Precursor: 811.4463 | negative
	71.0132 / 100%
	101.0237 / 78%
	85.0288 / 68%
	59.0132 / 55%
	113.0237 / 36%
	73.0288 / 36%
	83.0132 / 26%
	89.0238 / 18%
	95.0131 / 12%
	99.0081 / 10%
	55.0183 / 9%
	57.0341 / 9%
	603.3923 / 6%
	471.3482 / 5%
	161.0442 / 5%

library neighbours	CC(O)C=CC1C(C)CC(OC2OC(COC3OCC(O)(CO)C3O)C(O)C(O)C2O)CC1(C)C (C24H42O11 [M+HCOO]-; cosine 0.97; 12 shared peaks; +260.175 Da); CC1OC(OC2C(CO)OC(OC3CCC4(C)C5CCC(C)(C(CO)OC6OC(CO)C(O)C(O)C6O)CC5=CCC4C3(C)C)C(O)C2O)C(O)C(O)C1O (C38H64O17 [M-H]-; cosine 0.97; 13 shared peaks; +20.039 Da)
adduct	[M+HCOO]-
neutral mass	766.4503
formula	C41H66O13
fragments	113.0237 C5H5O3-, 101.0237 C4H5O3-, 85.0288 C4H5O2-, 71.0132 C3H3O2-, 59.0132 C2H3O2-
class	Lipids and lipid-like molecules > Prenol lipids
groups	carboxylic acid; alcohol; glycoside
smiles	CC1CCC2(C(=O)O)CCC3(C)C(=CCC4C5(C)CCC(OC6OCC(O)C(O)C6OC6OC(CO)C(O)C(O)C6O)C(C)(C)C5CCC43C)C2C1(C)O
name	Ilexoside D
instrument	Orbitrap ID-X
collision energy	NCE 60
